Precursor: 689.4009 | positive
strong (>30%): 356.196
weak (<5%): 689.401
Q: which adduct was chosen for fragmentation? [2M+Na]+
Assigned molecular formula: C18H27N3O3
Which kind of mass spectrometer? Bruker timsTOF Pro 2
Which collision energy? 20 eV
Collision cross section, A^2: 268.1
